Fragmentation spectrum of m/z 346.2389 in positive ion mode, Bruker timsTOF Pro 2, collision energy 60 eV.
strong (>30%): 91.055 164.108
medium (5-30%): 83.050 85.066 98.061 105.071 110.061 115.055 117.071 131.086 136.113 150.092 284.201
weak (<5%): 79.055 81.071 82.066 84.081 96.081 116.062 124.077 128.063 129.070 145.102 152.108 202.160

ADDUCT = [M+H]+
FORMULA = C21H31NO3
SMILES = COC1(C(=O)N2CCCC(CCCc3ccccc3)C2)CCOCC1
